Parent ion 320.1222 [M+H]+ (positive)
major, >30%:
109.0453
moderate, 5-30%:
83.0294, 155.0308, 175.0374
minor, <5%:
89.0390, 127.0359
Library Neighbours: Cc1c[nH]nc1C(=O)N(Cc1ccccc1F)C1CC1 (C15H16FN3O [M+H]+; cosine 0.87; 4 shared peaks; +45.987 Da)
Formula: C13H16F3N3O3
Smiles: CN(CC(N)=O)CC(=O)NCc1ccccc1OC(F)(F)F
Instrument: Bruker timsTOF Pro 2
Collision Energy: 60 eV
Ccs: 169.5
